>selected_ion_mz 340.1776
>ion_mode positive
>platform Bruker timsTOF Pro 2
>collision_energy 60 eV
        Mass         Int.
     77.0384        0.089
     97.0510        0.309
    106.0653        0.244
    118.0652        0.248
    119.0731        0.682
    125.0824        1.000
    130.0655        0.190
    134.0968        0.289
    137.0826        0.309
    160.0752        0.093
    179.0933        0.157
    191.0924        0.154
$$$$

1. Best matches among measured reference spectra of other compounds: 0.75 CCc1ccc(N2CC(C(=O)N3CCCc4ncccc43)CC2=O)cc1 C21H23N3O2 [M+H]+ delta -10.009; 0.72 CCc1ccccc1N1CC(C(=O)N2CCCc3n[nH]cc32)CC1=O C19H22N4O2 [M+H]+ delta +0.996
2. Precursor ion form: [M+H]+
3. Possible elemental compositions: C9H23FN9O2P (+2.0 ppm), C18H21N5O2 (+2.4 ppm), C10H25N7O4S (+4.3 ppm); 33 CHNOPSFCl formulas within 10 ppm
4. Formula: C18H21N5O2
5. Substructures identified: amide, lactam, benzene ring
6. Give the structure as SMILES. CCc1ccccc1N1CC(C(=O)N2CCCn3ncnc32)CC1=O
